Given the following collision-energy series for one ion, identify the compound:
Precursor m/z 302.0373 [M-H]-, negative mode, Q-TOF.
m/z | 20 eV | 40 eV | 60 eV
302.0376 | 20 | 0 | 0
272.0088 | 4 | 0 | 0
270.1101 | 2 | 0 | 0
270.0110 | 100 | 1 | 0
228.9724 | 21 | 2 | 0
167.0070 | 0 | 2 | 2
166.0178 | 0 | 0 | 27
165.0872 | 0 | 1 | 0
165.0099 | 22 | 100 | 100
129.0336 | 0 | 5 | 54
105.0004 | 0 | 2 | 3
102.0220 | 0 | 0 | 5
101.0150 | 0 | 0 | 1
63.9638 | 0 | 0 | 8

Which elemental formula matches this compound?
C11H14ClN3O3S
Molecule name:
N-(5-chloro-1H-indazol-7-yl)-2-methoxypropane-1-sulfonamide
Tentative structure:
COC(C)CS(=O)(=O)Nc1cc(Cl)cc2cn[nH]c12
